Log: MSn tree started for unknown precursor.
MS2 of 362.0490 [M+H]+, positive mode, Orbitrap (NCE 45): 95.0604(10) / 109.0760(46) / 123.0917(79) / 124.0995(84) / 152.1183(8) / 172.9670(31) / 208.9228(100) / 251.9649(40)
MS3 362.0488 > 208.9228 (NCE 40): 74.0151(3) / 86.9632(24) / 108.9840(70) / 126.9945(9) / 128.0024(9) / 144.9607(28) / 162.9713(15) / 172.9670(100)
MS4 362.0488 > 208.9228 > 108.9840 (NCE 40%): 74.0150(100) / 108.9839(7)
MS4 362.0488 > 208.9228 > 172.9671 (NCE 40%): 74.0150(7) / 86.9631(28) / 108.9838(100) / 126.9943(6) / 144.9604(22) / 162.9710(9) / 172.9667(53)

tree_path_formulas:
C14H18Cl2N3O2S+ -(C8H15N3)-> C6H3Cl2O2S+ -(ClHO2S)-> C6H2Cl+
formula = C14H17Cl2N3O2S
smiles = CCn1ncc(CN(C)S(=O)(=O)c2cc(Cl)ccc2Cl)c1C
